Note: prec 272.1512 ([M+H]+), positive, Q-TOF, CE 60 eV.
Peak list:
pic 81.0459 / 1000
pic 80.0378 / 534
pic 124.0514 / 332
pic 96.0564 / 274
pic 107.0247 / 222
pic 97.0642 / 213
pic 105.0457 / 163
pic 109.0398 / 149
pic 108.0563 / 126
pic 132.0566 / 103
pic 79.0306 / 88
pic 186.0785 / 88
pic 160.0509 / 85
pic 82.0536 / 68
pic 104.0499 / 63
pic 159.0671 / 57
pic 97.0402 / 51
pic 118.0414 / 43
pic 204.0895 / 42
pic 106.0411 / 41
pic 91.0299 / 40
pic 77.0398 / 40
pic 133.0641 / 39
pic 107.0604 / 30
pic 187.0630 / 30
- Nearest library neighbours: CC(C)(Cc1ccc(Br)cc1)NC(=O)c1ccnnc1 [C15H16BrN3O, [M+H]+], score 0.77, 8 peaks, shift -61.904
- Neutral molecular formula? C14H17N5O
- Key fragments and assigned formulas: 124.0514 C5H6N3O+; 107.0247 C5H3N2O+; 96.0564 C4H6N3+; 81.0459 C4H5N2+; 80.0378 C4H4N2+
- Which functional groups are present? amide, pyrazole
- Structure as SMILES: Cc1c(NC(=O)c2ccnnc2)cnn1C1CCCC1
